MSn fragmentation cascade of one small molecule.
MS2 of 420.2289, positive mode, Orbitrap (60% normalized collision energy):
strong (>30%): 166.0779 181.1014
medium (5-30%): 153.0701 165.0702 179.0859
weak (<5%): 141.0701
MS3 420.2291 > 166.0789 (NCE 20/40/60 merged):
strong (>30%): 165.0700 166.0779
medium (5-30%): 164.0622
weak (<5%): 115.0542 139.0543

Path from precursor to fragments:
C25H30N3O3+ -(C12H20N3O3)-> C13H10+
ADDUCT	[M+H]+
FORMULA	C25H29N3O3
SMILES	COc1nc(OCc2cccc(-c3ccccc3)c2C)ccc1CNCCNC(C)=O
